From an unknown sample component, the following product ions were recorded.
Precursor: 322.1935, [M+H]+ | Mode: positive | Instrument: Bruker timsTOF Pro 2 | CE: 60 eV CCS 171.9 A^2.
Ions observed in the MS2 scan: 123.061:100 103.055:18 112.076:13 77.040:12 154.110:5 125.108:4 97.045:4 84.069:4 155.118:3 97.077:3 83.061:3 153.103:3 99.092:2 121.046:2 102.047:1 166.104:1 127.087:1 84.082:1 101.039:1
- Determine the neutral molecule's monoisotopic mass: 321.1853
- What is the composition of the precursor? C17H25FN3O2+
- Peak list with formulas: 154.110 C8H14N2O+, 123.061 C8H8F+, 112.076 C6H10NO+
- Deduce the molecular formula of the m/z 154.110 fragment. C8H14N2O+
- Anyone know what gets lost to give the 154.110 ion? C9H11FNO
- Determine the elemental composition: C17H24FN3O2
- Calc. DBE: 7
- Which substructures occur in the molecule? amide, tertiary amine, benzene ring, piperazine, aryl fluoride
- Propose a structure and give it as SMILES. Cc1ccc(F)c(CN2CCN(C3(C(N)=O)CCOC3)CC2)c1
